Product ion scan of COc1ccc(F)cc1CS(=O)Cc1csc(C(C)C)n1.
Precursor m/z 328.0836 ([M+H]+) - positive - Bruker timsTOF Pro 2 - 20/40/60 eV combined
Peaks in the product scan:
70.9954 6
83.0296 13 C5H4F+
91.0547 2 C7H7+
109.0453 84 C7H6F+
111.0606 9 C7H8F+
126.0377 11 C6H8NS+
139.0560 100 C8H8FO+
140.0549 22
141.0612 51 C7H11NS+
171.0280 2 C8H8FOS+
189.0283 6
328.0842 11 C15H19FNO2S2+
